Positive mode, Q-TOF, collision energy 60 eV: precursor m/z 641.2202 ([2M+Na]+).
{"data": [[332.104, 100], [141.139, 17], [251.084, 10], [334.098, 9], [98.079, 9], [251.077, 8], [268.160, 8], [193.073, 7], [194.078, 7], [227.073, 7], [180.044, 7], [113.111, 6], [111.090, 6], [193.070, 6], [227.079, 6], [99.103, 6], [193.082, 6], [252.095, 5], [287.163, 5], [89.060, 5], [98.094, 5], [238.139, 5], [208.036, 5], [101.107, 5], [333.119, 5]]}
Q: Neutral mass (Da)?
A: 309.1147
Q: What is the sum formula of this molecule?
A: C14H19N3O3S
Q: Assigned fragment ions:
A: 332.104 C14H19N3NaO3S+, 180.044 C4H10N3O3S+
Q: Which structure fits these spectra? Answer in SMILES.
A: C(CNC(=O)NCC#C)NS(=O)(=O)c1cc(C)ccc1C
